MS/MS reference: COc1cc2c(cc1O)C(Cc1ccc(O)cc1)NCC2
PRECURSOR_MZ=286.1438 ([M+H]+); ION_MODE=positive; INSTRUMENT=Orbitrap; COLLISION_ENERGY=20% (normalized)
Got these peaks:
<x>107.0489 137.0595 143.0489 145.0646 151.0751 163.0753 175.0753 209.0959 237.0909 269.1171 286.1437</x>
<RelativeIntensity>41.7 7.1 3.0 6.5 2.2 2.2 18.0 4.4 9.5 100.0 95.2</RelativeIntensity>
<assignment>"C7H7O+" "C8H9O2+" "C10H7O+" "C10H9O+" "C9H11O2+" "C10H11O2+" "C11H11O2+" "C15H13O+" "C16H13O2+" "C17H17O3+" "C17H20NO3+"</assignment>
